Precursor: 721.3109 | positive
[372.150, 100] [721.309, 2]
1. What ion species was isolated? [2M+Na]+
2. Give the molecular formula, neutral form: C18H21F2N3O2
3. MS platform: Bruker timsTOF Pro 2
4. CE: 20 eV
5. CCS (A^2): 259.1
